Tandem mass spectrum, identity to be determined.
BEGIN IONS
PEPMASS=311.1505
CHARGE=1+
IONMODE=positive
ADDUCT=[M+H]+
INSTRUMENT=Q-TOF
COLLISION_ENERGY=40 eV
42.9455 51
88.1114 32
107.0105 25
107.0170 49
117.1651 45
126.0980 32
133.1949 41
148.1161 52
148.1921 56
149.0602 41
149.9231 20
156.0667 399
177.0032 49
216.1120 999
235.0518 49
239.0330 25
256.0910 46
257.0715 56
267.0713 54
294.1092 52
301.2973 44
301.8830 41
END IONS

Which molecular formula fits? C17H18N4O2. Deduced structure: N#Cc1ccc(N2CC(OC)CC2COc2cccnc2)nc1.
